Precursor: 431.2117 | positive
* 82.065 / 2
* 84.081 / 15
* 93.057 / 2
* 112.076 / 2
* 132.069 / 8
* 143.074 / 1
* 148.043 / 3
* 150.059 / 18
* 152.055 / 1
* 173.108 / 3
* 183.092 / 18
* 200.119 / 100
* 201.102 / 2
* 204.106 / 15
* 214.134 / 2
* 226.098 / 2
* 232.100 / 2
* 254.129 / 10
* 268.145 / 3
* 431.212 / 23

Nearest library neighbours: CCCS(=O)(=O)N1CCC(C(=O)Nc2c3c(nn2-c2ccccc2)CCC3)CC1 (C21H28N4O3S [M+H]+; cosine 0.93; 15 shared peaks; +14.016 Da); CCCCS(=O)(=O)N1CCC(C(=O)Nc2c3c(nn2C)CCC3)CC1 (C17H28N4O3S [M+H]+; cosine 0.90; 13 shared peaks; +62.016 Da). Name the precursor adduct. [M+H]+. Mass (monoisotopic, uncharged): 430.2039. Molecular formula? C22H30N4O3S. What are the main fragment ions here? 254.129 C15H16N3O+, 204.106 C9H18NO2S+, 200.119 C12H14N3+, 183.092 C12H11N2+, 150.059 C5H12NO2S+, 148.043 C5H10NO2S+, 84.081 C5H10N+. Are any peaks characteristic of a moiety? 84.081 = tetrahydropyridinium (piperidine type). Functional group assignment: amide, sulfonamide, benzene ring, piperidine, pyrazole. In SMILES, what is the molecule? CCCCS(=O)(=O)N1CCC(C(=O)Nc2c3c(nn2-c2ccccc2)CCC3)CC1. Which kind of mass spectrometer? Bruker timsTOF Pro 2. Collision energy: 40 eV. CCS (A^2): 202.4.
